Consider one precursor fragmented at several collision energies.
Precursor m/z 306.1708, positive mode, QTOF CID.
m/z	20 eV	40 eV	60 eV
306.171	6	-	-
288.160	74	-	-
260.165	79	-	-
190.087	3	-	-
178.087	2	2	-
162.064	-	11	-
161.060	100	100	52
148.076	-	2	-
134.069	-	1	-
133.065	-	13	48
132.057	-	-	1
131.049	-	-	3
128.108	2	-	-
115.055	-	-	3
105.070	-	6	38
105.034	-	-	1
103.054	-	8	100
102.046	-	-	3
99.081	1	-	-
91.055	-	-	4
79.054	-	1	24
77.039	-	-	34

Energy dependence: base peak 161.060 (C10H9O2+) at low CE -> 103.054 (C8H7+) at high CE.
Adduct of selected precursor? [M+H]+
Annotate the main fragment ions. 288.160 C17H22NO3+; 260.165 C16H22NO2+; 161.060 C10H9O2+; 133.065 C9H9O+; 105.070 C8H9+; 103.054 C8H7+; 79.054 C6H7+; 77.039 C6H5+
What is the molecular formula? C17H23NO4
Write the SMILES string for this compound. CCC(CC)(CNC(=O)c1ccc2c(c1)CCOC2)C(=O)O
